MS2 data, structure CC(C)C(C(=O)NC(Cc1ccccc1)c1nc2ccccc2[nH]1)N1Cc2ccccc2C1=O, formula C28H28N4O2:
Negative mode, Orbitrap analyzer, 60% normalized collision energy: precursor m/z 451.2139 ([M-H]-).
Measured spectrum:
major (>30%): 144.055 / 219.091 | moderate (5-30%): 41.998 / 117.045 / 132.044 / 184.050 / 236.117 | minor (<5%): 217.075
